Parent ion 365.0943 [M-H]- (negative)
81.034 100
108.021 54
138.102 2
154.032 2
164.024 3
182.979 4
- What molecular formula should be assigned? C17H20Cl2N4O
- What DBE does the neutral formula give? 9
- Output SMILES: CC(C)(C)n1cc(NC(=O)N2CCc3c(Cl)cc(Cl)cc3C2)cn1
- Instrument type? Bruker timsTOF Pro 2
- Which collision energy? 60 eV
- Collision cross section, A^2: 196.4
